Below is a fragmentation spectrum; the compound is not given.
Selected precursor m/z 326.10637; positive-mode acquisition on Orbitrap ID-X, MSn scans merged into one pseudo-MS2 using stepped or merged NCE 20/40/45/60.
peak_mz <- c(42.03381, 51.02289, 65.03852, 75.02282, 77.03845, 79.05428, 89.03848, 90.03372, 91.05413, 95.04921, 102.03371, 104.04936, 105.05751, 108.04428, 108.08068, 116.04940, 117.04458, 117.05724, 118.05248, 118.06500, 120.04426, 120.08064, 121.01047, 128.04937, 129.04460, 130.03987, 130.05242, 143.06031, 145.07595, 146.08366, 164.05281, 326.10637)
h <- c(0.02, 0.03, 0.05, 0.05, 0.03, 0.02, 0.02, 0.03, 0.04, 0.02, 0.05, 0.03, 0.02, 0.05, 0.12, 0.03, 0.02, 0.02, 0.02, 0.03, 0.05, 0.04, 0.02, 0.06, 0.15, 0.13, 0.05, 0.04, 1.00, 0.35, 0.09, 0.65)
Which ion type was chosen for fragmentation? [M+H]+. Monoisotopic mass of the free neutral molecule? 325.0997. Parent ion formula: C16H16N5OS+. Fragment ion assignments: 120.08064 C8H10N+, 118.06500 C8H8N+, 108.08068 C7H10N+, 102.03371 C7H4N+, 91.05413 C7H7+, 75.02282 C6H3+, 65.03852 C5H5+, 51.02289 C4H3+. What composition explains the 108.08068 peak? C7H10N+. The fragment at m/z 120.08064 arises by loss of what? C8H6N4OS. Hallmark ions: 77.03845 = phenyl. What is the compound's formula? C16H15N5OS. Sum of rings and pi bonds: 12. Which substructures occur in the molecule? aniline nitrogen, benzene ring, furan. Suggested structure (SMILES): Cc1occc1-c1nnc2sc(-c3cccc(N(C)C)c3)nn12.
